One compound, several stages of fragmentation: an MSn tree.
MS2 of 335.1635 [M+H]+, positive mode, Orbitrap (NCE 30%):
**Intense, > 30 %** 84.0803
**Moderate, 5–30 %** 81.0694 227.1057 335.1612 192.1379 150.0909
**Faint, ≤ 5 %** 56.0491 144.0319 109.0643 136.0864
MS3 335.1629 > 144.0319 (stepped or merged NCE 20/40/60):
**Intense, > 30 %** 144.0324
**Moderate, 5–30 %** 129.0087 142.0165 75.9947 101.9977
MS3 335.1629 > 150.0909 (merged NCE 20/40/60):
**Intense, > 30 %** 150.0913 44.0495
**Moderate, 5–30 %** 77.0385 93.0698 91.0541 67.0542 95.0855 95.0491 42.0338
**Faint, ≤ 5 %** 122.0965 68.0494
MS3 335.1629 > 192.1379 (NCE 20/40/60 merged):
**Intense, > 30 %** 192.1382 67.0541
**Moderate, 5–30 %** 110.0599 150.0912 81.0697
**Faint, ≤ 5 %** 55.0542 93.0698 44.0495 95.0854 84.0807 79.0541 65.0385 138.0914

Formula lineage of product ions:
C17H24ClN4O+ -(C12H17NO)-> C5H7ClN3+
C17H24ClN4O+ -(C8H12ClN3)-> C9H12NO+
C17H24ClN4O+ -(C5H6ClN3)-> C12H18NO+
{"formula": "C17H23ClN4O", "name": "5-chloro-N-[1-(cyclohex-3-ene-1-carbonyl)piperidin-4-yl]-N-methylpyrimidin-2-amine", "smiles": "CN(c1ncc(Cl)cn1)C1CCN(C(=O)C2CC=CCC2)CC1"}
